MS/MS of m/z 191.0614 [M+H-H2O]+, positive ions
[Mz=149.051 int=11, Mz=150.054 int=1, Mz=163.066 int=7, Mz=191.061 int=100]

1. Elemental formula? C10H9FN2O2
2. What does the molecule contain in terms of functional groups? carboxylic acid, benzene ring, imidazole, aryl fluoride
3. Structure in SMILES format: [nH]1c(CCC(=O)O)nc2c(F)cccc12
4. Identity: 3-(4-fluoro-1H-1,3-benzodiazol-2-yl)propanoic acid
5. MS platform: Orbitrap ID-X
6. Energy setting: NCE 20
